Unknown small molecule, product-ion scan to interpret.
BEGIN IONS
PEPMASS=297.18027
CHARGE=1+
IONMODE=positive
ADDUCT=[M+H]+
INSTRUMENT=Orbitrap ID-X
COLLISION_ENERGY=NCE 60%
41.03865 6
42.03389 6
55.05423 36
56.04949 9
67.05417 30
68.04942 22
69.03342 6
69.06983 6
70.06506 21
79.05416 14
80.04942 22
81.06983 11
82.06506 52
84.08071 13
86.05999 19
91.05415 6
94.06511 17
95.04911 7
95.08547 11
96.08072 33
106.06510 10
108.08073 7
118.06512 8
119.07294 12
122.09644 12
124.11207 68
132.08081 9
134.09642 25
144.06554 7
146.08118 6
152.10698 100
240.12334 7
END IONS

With [M+H]+ as the ion type, we get M = 297.18027 - 1.0073 = 296.1730.
Mass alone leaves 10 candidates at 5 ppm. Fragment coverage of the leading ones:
C13H26F2N2OS -1.3 ppm, 59%
C9H25N6O3P +1.4 ppm, 58%
C15H24N2O4 -2.1 ppm, 100%
C16H25FN2S +2.5 ppm, 75%
C8H21FN8O3 +3.1 ppm, 82%
Result: C15H24N2O4 explains the most MS/MS signal at -2.1 ppm, RDBE 5.
Proposed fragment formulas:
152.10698 C9H14NO+, loss of C6H11NO3
134.09642 C9H12N+, loss of C6H13NO4
124.11207 C8H14N+, loss of C7H11NO4
96.08072 C6H10N+, loss of C9H15NO4
82.06506 C5H8N+, loss of C10H17NO4
80.04942 C5H6N+, loss of C10H19NO4
68.04942 C4H6N+, loss of C11H19NO4
67.05417 C5H7+, loss of C10H18N2O4
55.05423 C4H7+, loss of C11H18N2O4
Identified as COC(=O)C1CC(O)CN1C(=O)C1CCN(C2CC2)CC1 (molecular formula C15H24N2O4).
